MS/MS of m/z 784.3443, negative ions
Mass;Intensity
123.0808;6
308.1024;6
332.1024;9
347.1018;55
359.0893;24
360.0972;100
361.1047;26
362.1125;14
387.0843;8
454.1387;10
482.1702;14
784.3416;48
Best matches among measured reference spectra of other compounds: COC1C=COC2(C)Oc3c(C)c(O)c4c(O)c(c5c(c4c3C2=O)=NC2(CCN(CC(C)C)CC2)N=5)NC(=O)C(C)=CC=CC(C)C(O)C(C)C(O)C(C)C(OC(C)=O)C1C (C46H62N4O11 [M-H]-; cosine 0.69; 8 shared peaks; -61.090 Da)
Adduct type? [M-H]-
Formula: C43H51N3O11
What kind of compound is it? Phenylpropanoids and polyketides / Macrolactams
Identity: Rifaximin
Predicted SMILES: c12c3c4c(C)c(O)c1c(O)c(c1c2nc2cc(C)ccn21)NC(=O)C(C)=CC=CC(C)C(O)C(C)C(O)C(C)C(OC(C)=O)C(C)C(OC)C=COC(C)(O4)C3=O
Instrument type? Orbitrap ID-X
CE: merged NCE 20/45/60
